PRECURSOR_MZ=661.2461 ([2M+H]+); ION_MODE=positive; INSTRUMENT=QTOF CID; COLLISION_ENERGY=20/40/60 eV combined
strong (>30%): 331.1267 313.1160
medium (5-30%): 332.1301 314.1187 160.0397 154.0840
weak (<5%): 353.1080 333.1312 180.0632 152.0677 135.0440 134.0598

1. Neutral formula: C15H17F3N2O3
2. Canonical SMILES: CC1(C(F)(F)F)CCN(C(=O)NCc2cccc(C(=O)O)c2)C1
